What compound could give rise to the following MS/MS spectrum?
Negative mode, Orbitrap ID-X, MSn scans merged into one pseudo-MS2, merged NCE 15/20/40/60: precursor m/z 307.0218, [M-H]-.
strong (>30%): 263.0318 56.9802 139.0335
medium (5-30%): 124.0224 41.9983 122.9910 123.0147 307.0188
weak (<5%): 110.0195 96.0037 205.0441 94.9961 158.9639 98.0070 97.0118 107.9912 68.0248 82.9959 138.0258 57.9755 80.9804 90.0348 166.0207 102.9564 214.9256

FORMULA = C13H12N2O3S2
SMILES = CC(=NNC(=O)Cc1cccs1)c1ccc(C(=O)O)s1
